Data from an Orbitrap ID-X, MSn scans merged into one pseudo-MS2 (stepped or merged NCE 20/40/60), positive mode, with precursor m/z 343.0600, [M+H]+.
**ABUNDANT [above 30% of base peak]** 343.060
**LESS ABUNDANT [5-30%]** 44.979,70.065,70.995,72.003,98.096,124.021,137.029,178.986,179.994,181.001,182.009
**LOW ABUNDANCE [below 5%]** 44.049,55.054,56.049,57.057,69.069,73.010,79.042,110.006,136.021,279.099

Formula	C14H18N2O2S3
Rdbe	7
Smiles	Cc1csc(-c2csc(S(=O)(=O)N3CCCCCC3)c2)n1
Name	1-{[4-(4-METHYL-1,3-THIAZOL-2-YL)THIOPHEN-2-YL]SULFONYL}AZEPANE
